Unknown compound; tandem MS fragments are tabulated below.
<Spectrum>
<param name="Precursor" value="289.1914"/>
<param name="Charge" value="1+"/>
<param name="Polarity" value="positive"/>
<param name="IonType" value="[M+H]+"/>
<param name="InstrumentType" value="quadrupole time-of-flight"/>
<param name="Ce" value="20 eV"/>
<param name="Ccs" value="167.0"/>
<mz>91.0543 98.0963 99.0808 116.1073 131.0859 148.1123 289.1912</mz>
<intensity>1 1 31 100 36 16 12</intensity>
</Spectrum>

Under [M+H]+, neutral M equals 289.1914 - 1.0073 = 288.1841 Da.
10 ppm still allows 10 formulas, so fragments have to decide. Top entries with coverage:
C17H24N2O2 +1.2 ppm, 100%
C14H25FN2O3 -2.8 ppm, 72%
C10H21FN8O +6.6 ppm, 81%
Fragment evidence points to C17H24N2O2; deviation +1.2 ppm, 7 rings plus double bonds.
Assign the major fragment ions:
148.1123 C10H14N+, loss of C7H11NO2
131.0859 C10H11+, loss of C7H14N2O2
116.1073 C6H14NO+, loss of C11H11NO
99.0808 C6H11O+, loss of C11H14N2O
Result: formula C17H24N2O2, SMILES CC(NC(=O)NC(c1ccccc1)C1CC1)C1CCCO1
